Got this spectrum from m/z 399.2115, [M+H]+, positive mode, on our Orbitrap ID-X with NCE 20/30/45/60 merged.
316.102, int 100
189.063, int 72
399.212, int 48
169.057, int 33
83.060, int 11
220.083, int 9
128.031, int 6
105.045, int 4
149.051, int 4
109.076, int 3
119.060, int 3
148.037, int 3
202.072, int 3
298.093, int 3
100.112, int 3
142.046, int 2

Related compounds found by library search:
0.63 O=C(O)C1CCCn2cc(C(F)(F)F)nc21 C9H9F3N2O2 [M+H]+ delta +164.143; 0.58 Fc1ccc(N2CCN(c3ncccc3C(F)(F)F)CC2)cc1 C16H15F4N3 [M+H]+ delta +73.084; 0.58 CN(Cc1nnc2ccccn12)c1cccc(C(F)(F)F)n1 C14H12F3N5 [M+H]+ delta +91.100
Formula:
C18H25F3N6O
Any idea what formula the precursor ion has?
C18H26F3N6O+
Count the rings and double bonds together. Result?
8
Top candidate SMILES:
CCCN(CCC)C(=O)c1cc2n(n1)C(C(F)(F)F)CC(c1cnn(C)c1)N2
